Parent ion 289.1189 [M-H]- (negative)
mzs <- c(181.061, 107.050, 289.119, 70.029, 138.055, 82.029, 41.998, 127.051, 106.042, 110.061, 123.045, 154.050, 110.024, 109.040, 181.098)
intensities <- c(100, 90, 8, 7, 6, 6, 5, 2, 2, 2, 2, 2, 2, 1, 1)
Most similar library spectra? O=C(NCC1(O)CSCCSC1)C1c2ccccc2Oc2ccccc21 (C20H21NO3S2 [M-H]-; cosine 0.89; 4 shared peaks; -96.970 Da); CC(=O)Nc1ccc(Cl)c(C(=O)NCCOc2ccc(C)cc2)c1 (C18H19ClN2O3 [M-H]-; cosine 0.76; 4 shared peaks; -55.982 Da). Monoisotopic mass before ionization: 290.1267. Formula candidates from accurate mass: C13H20F2N2OS (-0.9 ppm), C15H18N2O4 (-1.7 ppm), C9H19N6O3P (+1.9 ppm), C16H19FN2S (+3.0 ppm), C15H21ClF2O (+4.4 ppm); 15 CHNOPSFCl formulas within 5 ppm. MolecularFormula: C15H18N2O4. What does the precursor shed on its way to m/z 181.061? C7H8O. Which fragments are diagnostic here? 41.998 = cyanate. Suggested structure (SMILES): Cc1ccc(OCCC(=O)NC2CCC(=O)NC2=O)cc1. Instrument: Orbitrap ID-X. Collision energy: stepped or merged NCE 15/20/60.
